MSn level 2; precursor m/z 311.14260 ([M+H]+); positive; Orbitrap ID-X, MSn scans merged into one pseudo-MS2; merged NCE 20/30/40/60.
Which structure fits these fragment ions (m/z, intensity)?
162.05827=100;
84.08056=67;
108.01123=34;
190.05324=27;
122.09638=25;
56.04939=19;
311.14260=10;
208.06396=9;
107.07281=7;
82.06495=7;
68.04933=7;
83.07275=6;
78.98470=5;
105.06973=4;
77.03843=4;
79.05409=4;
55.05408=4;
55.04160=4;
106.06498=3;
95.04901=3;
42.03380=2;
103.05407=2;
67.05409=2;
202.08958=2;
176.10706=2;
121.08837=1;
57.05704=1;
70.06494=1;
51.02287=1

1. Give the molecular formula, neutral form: C15H22N2O3S
2. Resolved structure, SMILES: c1(C)cc(C)cc(NC(=O)C2CCN(S(C)(=O)=O)CC2)c1
